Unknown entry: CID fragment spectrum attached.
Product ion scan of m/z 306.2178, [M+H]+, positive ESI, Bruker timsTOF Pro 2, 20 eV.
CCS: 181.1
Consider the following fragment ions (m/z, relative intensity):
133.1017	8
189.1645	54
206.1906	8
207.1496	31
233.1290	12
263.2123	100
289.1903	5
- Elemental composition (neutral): C17H27N3O2
- Propose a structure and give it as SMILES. C(Cc1c(C)cc(C(C)(C)C)cc1C)NC(=O)CNC(N)=O
